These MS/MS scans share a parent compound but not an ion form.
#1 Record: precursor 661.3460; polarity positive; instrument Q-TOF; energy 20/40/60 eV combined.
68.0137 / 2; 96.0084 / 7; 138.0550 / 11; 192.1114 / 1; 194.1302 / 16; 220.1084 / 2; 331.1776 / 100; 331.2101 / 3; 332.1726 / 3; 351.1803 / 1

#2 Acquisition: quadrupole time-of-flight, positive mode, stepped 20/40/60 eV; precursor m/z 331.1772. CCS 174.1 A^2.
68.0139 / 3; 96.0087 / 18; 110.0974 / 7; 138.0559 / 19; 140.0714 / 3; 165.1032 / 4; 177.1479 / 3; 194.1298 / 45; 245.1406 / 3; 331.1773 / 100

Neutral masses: 330.1694 from 661.3460 as [2M+H]+; 330.1699 from 331.1772 as [M+H]+.
So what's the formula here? C17H22N4O3
Q: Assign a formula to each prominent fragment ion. from the [2M+H]+ precursor, 331.1776 C17H23N4O3+, 194.1302 C10H16N3O+, 138.0550 C7H8NO2+, 96.0084 C4H2NO2+
Elucidated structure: Cc1noc(C23CCCC2CN(C(=O)c2conc2C(C)C)C3)n1
